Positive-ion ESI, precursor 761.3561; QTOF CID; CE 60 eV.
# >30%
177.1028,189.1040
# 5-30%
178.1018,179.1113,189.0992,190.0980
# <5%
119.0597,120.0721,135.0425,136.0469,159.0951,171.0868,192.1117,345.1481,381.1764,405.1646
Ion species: [2M+H]+. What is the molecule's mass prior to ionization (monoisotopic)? 380.1736. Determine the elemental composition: C22H24N2O4. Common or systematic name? 2-[(2,2-dimethyl-2,3-dihydro-1-benzofuran-7-yl)oxy]-N-[2-(2-oxopyrrolidin-1-yl)phenyl]acetamide. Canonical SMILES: CC1(C)Cc2cccc(OCC(=O)Nc3ccccc3N3CCCC3=O)c2O1.
